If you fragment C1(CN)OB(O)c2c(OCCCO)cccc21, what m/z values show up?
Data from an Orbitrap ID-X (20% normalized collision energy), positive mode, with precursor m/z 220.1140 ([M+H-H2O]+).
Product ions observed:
- 162.072 / 3 <C8H9BNO2+>
- 174.072 / 8 <C9H9BNO2+>
- 180.083 / 7 <C8H11BNO3+>
- 192.083 / 4 <C9H11BNO3+>
- 202.104 / 100 <C11H13BNO2+>
- 203.087 / 5 <C11H12BO3+>
- 220.114 / 8 <C11H15BNO3+>
